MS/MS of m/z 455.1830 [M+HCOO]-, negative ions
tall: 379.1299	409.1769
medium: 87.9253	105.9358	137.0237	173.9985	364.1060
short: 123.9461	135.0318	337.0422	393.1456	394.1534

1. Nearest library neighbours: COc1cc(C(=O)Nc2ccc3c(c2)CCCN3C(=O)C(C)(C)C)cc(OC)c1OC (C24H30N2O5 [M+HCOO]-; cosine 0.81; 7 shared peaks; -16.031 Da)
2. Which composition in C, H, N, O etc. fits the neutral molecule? C23H26N2O5
3. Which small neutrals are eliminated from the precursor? CH2O2 (formic acid from the adduct) to 409.1769
4. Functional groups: amide; methoxy; benzene ring
5. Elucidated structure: COc1cc(C(=O)Nc2ccc3c(c2)N(C(=O)C2CC2)CCC3)cc(OC)c1OC
6. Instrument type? Orbitrap ID-X, MSn scans merged into one pseudo-MS2
7. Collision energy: NCE 20/30/40/60 merged
